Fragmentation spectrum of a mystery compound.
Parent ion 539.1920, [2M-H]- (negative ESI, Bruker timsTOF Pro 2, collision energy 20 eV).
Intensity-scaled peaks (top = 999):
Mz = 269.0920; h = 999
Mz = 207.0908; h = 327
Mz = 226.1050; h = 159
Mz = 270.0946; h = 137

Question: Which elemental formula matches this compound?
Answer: C15H14N2O3
Question: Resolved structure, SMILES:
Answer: C=CCN(CC(=O)O)C(=O)c1ccc2ncccc2c1
